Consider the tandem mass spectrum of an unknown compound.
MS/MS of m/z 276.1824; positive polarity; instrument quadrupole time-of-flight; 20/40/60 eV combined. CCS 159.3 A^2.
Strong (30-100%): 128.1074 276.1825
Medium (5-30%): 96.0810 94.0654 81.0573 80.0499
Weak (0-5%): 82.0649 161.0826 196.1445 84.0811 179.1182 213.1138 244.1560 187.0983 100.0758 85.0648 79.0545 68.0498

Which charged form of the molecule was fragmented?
[M+H]+
What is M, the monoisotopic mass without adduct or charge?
275.1746
Formula, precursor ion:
C14H22N5O+
Which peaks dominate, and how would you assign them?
128.1074 C7H14NO+, 96.0810 C6H10N+, 94.0654 C6H8N+
Write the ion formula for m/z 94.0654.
C6H8N+
Mass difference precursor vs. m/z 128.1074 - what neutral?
C7H8N4
Anyone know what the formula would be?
C14H21N5O
How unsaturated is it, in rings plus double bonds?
7
Groups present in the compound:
methoxy; tertiary amine; aniline nitrogen; nitrile; pyrrolidine; pyrimidine
Deduced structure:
COC1CC(CN(C)c2nc(C)cc(C#N)n2)N(C)C1
